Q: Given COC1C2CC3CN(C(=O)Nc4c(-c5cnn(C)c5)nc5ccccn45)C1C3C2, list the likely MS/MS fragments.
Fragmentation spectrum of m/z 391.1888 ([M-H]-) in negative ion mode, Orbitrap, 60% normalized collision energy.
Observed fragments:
HIGH (>30%):
223.0490 [C11H5N5O-] 238.0724 [C12H8N5O-]
MID (5-30%):
41.9980 [CNO-] 91.0297 116.0247 142.0402 [C8H4N3-] 181.0511 [C10H5N4-] 183.0664 [C10H7N4-] 195.0543 [C10H5N5-] 196.0381 211.0618 [C11H7N4O-] 222.0412 [C11H4N5O-]
